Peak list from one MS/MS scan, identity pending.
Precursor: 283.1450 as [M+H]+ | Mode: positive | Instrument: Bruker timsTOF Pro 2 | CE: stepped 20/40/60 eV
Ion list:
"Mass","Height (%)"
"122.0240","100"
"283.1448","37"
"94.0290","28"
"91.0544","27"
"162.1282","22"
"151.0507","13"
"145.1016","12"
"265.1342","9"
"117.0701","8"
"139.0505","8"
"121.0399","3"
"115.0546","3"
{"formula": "C17H18N2O2", "groups": "amide; phenol; benzene ring; pyridine; pyrrolidine", "smiles": "c1cccc(CC2CCCN2C(=O)c2cccnc2O)c1"}
